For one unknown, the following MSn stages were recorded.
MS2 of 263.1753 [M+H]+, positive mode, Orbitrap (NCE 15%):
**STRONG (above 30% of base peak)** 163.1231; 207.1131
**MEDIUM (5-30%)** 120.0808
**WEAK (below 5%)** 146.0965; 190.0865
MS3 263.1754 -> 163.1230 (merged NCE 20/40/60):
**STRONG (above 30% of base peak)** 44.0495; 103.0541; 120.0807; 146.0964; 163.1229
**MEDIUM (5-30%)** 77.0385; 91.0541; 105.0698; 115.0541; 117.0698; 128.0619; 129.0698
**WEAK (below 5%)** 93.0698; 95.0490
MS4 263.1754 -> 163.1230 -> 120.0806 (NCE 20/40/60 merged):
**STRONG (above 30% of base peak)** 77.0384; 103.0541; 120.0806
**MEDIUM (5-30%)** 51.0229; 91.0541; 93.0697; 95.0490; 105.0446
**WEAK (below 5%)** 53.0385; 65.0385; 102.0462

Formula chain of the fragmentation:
C15H23N2O2+ -(C5H8O2)-> C10H15N2+ -(C2H5N)-> C8H10N+
formula: C15H22N2O2
smiles: O(C(=O)N1CCNCC1c1ccccc1)C(C)(C)C
